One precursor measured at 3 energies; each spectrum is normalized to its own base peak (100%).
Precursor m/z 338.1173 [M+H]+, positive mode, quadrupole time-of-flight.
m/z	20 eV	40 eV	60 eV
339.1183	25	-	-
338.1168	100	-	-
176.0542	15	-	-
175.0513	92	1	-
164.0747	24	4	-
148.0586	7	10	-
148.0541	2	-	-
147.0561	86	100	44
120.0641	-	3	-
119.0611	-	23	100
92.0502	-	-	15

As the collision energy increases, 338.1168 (C15H20N3O4S+) gives way to 119.0611 (C7H7N2+) as the dominant ion.
Q: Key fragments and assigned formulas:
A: 175.0513 C9H7N2O2+, 164.0747 C6H14NO2S+, 147.0561 C8H7N2O+, 119.0611 C7H7N2+, 92.0502 C6H6N+
Q: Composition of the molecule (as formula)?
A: C15H19N3O4S
Q: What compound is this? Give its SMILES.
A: CC1CCN(C(=O)Cn2c(=O)[nH]c3ccccc32)CCS1(=O)=O
